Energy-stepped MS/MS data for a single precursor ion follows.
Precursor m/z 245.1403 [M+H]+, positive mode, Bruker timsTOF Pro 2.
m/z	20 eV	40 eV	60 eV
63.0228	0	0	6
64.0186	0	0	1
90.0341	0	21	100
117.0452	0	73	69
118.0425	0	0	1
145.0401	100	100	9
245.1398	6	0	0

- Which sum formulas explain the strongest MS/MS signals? 145.0401 C8H5N2O+; 117.0452 C7H5N2+
- Based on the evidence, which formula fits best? C13H16N4O
- Inferred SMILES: CC1CNCCN1C(=O)c1ccc2[nH]ncc2c1
- Compound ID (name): 5-(2-methylpiperazine-1-carbonyl)-1H-indazole
